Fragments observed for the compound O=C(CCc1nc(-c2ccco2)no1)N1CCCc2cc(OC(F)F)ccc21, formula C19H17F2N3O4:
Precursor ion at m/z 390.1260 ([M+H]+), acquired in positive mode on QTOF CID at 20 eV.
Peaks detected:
120.0447  2.5
163.0505  20.1 = C8H7N2O2+
191.0453  12.5 = C9H7N2O3+
200.0887  2.3 = C10H12F2NO+
282.0941  100.0
390.1263  12.1 = C19H18F2N3O4+
